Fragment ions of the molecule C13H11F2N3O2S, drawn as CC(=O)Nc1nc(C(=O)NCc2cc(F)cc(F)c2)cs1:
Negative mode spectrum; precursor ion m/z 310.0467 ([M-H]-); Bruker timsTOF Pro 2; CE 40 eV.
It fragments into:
Big peaks [over 30%]:
141.0126 [C5H5N2OS-], 107.0250, 99.0023 [C3H3N2S-], 83.0252, 81.9755 [C3NS-]
Mid-size peaks [5 to 30%]:
268.0371 [C11H8F2N3OS-], 71.9912, 65.0146
Ion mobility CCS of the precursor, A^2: 173.2
